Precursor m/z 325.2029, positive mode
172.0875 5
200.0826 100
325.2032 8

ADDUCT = [M+H]+
CANDIDATE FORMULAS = C19H24N4O (+1.9 ppm), C17H29N2O2P (-3.2 ppm), C9H25FN10S (-3.8 ppm), C18H29ClN2O (-3.8 ppm), C16H28N4OS (-8.5 ppm); 24 CHNOPSFCl formulas within 10 ppm
FORMULA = C19H24N4O
PRECURSOR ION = C19H25N4O+
RDBE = 10
GROUPS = amide; aniline nitrogen; benzene ring; pyrazole
SMILES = O=C(c1cccc(Nc2cnn(C)c2)c1)N(C1CCCC1)C1CC1
INSTRUMENT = Bruker timsTOF Pro 2
COLLISION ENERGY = 20 eV
CCS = 180.2
